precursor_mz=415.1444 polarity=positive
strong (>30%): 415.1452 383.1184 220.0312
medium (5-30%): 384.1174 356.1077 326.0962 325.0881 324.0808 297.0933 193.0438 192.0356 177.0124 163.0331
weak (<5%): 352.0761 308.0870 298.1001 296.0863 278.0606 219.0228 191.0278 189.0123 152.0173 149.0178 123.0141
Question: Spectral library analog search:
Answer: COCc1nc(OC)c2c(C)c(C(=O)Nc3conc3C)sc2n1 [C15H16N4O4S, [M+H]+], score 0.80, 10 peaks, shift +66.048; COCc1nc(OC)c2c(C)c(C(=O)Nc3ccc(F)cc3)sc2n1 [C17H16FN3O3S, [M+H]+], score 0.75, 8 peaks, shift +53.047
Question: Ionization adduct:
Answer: [M+H]+
Question: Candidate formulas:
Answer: C18H27N2O5PS (-1.7 ppm), C19H27ClN2O4S (-2.1 ppm), C20H22N4O4S (+2.3 ppm), C18H32Cl2O4S (-6.5 ppm), C14H19FN8O6 (-9.7 ppm); 188 CHNOPSFCl formulas within 10 ppm
Question: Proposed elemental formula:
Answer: C20H22N4O4S
Question: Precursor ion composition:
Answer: C20H23N4O4S+
Question: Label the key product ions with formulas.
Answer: 383.1184 C19H19N4O3S+; 193.0438 C9H9N2OS+; 177.0124 C8H5N2OS+
Question: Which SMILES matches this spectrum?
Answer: c1cccc(C(NC(=O)c2sc3nc(COC)nc(OC)c3c2C)C(=O)NC)c1
Question: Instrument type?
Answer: Bruker timsTOF Pro 2
Question: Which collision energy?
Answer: stepped 20/40/60 eV
Question: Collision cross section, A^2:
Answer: 204.4
